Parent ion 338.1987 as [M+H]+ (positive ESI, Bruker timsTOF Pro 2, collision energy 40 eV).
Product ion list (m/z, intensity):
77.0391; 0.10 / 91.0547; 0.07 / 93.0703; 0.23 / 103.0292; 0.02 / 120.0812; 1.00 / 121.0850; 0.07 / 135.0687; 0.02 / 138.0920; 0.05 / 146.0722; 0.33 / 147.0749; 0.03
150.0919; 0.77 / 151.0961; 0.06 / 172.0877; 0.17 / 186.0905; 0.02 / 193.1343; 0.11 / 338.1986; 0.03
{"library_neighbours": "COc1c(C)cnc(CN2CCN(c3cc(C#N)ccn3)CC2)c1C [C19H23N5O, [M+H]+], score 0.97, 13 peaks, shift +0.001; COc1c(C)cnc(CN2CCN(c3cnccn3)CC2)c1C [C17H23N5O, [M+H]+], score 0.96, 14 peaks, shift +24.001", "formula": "C19H23N5O", "groups": "methoxy, tertiary amine, nitrile, pyridine, piperazine", "smiles": "COc1c(C)cnc(CN2CCN(c3ccc(C#N)cn3)CC2)c1C", "name": "6-{4-[(4-methoxy-3,5-dimethylpyridin-2-yl)methyl]piperazin-1-yl}pyridine-3-carbonitrile"}
